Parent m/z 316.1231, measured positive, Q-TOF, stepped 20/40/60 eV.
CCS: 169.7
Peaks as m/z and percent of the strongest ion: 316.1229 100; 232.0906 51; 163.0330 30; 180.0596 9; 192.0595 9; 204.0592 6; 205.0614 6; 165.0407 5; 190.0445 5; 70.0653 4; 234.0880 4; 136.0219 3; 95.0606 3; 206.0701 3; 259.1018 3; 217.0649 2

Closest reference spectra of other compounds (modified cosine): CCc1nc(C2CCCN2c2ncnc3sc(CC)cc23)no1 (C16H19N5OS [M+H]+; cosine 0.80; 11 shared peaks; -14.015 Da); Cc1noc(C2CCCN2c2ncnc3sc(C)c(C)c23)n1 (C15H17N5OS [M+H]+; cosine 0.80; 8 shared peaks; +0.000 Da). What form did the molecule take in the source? [M+H]+. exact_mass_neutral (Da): 315.1154. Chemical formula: C15H17N5OS. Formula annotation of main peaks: 232.0906 C12H14N3S+; 204.0592 C10H10N3S+; 192.0595 C9H10N3S+; 190.0445 C9H8N3S+; 180.0596 C8H10N3S+; 163.0330 C8H7N2S+; 70.0653 C4H8N+. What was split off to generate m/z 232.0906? C3H4N2O. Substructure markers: 70.0653 = pyrrolinium (proline/pyrrolidine immonium). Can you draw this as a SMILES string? Cc1nc(C2CCCN2c2ncnc3sc(C)c(C)c23)no1.
